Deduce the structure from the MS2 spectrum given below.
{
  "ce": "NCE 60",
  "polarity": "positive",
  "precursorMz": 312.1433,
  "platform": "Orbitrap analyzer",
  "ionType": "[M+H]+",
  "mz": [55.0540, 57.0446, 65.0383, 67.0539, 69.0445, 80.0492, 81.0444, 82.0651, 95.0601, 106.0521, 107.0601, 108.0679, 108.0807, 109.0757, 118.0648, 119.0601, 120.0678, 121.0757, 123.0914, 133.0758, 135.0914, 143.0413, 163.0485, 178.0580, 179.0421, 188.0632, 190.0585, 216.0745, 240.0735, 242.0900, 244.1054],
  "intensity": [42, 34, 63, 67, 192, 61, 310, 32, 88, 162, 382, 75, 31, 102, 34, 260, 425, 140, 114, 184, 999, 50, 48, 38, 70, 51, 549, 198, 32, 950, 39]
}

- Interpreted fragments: 242.0900 C11H11F3N3+; 190.0585 C7H7F3N3+; 135.0914 C8H11N2+; 107.0601 C6H7N2+; 81.0444 C4H5N2+
- Peak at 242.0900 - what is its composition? C11H11F3N3+
- What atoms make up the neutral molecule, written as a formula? C14H16F3N5
- DBE: 8
- Moieties: piperidine; imidazole; pyrimidine; trifluoromethyl
- Proposed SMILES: Cc1cc(C(F)(F)F)nc(N2CCC(c3ncc[nH]3)CC2)n1
